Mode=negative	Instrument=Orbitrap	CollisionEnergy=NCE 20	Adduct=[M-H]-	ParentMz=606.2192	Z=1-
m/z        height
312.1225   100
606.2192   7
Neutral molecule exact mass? 607.2265
Determine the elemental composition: C29H37NO13
What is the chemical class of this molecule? Benzylisoquinolines
Annotation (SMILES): CC(=O)N1CCc2ccc(O)c(OC3OC(COC4OCC(O)(CO)C4O)C(O)C(O)C3O)c2C1Cc1ccc(O)cc1
